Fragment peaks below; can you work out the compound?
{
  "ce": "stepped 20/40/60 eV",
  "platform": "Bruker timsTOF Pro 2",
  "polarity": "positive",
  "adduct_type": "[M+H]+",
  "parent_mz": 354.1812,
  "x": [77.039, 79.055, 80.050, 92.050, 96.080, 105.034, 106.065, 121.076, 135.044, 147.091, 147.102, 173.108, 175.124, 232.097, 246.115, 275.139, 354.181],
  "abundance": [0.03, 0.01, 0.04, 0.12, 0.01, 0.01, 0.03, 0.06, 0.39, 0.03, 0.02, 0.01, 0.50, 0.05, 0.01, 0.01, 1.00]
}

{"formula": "C20H23N3O3", "smiles": "O=C(Cc1ccc2c(c1)OCO2)NC1CCN(Cc2ccncc2)CC1"}
